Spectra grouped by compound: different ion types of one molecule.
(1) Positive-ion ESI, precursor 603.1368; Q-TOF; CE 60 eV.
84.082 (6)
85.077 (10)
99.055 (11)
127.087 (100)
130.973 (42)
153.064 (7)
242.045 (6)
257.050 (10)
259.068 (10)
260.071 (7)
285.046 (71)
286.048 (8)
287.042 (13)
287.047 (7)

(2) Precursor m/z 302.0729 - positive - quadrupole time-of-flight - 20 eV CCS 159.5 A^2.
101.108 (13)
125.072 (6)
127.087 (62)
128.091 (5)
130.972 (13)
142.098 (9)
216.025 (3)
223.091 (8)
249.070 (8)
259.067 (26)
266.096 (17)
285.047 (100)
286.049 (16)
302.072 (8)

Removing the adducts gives 301.0648 from 603.1368 as [2M+H]+, 301.0656 from 302.0729 as [M+H]+.
Formula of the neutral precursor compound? C12H16ClN3O2S. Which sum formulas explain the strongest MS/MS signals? from the [2M+H]+ precursor, 285.046 C12H14ClN2O2S+; 127.087 C6H11N2O+; 99.055 C4H7N2O+; 85.077 C4H9N2+; 84.082 C5H10N+. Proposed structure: NC(=O)N1CCCN(C(=O)Cc2ccc(Cl)s2)CC1. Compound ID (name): 4-[2-(5-chlorothiophen-2-yl)acetyl]-1,4-diazepane-1-carboxamide.
